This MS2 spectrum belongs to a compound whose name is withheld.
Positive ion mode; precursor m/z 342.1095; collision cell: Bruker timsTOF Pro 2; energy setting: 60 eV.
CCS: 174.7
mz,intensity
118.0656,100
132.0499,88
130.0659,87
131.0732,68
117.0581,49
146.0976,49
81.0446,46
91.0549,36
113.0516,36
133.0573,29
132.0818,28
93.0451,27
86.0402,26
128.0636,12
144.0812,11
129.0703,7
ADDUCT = [M+H]+
FORMULA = C15H17F2N3O2S
SMILES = O=S(=O)(c1cnn(CC(F)F)c1)N1CCCCc2ccccc21
